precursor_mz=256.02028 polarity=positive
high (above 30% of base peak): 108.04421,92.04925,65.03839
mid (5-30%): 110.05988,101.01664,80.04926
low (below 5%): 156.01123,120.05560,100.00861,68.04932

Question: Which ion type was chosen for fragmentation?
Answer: [M+H]+
Question: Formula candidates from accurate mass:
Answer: C8H11ClFNO3S (-0.8 ppm), C6H7F2N3O4S (+1.8 ppm), C9H9N3O2S2 (-2.4 ppm), C10H10NO3PS (+4.3 ppm); 16 CHNOPSFCl formulas within 5 ppm
Question: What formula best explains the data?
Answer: C9H9N3O2S2
Question: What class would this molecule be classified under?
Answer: Benzene and substituted derivatives / Benzenesulfonamides
Question: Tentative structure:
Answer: c1(S(=O)(=O)Nc2nccs2)ccc(N)cc1
Question: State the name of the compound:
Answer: sulfathiazole
Question: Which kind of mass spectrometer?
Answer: Orbitrap ID-X
Question: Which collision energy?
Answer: NCE 60
